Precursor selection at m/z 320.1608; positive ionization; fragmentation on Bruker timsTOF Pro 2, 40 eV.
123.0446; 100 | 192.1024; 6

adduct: [M+H]+
formula: C16H21N3O4
fragments: 192.1024 C11H14NO2+; 123.0446 C7H7O2+
smiles: CCn1cc(OC2COCC2NC(=O)c2cc(C)c(C)o2)cn1
